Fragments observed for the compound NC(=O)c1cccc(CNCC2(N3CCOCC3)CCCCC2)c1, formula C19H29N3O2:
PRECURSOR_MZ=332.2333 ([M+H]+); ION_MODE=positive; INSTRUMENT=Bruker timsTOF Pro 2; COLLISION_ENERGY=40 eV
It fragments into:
         mz  norm. int.         Ion
   245.1653          82  C15H21N2O+
   182.1543         143   C11H20NO+
   134.0605        1000     C8H8NO+
   106.0655          46      C7H8N+
   100.0761          31    C5H10NO+
    95.0859          66      C7H11+
    88.0763          39    C4H10NO+
